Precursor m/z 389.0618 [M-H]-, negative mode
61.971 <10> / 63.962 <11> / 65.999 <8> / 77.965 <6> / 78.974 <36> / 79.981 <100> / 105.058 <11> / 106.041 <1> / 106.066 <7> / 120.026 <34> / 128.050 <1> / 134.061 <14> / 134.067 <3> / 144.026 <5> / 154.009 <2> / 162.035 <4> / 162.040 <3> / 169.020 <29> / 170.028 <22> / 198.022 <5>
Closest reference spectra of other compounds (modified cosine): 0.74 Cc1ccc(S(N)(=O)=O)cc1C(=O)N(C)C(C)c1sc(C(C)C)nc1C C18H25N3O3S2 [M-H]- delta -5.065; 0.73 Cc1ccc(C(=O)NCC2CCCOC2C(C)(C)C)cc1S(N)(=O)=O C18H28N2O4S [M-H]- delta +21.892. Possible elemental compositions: C18H15FN2O5S (+1.3 ppm), C11H23N2O7PS2 (+1.7 ppm), C13H19ClN6O2S2 (-2.2 ppm), C15H13F3N2O7 (+4.1 ppm), C15H25Cl2FO2S2 (+8.6 ppm); 214 CHNOPSFCl formulas within 10 ppm. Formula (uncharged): C18H15FN2O5S. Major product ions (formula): 170.028 C7H8NO2S-; 79.981 H2NO2S-; 78.974 HNO2S-; 63.962 O2S-; 61.971 NOS-. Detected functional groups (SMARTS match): ester, sulfonamide, benzene ring, aryl fluoride. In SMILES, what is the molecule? Cc1ccc(S(N)(=O)=O)cc1C(=O)OCc1ncc(-c2ccc(F)cc2)o1. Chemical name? [5-(4-fluorophenyl)-1,3-oxazol-2-yl]methyl 2-methyl-5-sulfamoylbenzoate. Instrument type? Bruker timsTOF Pro 2. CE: 60 eV. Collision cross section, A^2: 187.1.
